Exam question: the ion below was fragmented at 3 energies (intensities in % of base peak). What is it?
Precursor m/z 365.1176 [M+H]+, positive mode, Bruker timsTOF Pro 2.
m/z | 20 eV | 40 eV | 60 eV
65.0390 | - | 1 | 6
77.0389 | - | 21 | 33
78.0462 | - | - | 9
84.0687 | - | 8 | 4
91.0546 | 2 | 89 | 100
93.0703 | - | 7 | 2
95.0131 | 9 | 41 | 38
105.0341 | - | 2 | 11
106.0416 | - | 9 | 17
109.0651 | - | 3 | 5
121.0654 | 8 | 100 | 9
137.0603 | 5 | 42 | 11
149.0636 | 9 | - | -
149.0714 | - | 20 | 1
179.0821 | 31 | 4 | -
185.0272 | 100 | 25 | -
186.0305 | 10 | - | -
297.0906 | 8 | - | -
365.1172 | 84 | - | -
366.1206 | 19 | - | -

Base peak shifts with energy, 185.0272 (C8H9O3S+) first, then 91.0546 (C7H7+) at the top of the ramp.
FRAGMENTS	185.0272 C8H9O3S+, 179.0821 C9H11N2O2+, 149.0714 C8H9N2O+, 137.0603 C8H9O2+, 121.0654 C8H9O+, 106.0416 C7H6O+, 105.0341 C7H5O+, 95.0131 C5H3O2+
FORMULA	C17H20N2O5S
SMILES	COc1ccc(S(=O)(=O)N2CCN(C(=O)c3ccco3)CC2)cc1C
